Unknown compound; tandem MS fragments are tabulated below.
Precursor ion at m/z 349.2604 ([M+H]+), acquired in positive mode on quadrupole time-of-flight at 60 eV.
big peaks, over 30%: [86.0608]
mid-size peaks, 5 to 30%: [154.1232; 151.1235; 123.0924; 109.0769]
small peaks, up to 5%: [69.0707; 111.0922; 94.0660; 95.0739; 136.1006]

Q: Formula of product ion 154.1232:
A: C9H16NO+
Q: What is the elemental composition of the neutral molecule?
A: C19H32N4O2
Q: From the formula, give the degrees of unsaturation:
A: 6
Q: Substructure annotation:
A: amide; tertiary amine; morpholine; pyrazole
Q: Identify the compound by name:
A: 4-cyclopentyl-N-[1-(1,3,5-trimethyl-1H-pyrazol-4-yl)propan-2-yl]morpholine-3-carboxamide
Q: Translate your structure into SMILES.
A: C1CN(C2CCCC2)C(C(=O)NC(C)Cc2c(C)nn(C)c2C)CO1
